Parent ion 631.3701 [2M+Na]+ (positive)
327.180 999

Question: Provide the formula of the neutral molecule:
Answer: C16H24N4O2
Question: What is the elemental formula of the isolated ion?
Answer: C32H48N8NaO4+
Question: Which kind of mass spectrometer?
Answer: Bruker timsTOF Pro 2
Question: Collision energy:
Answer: 60 eV
Question: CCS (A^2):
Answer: 259.3
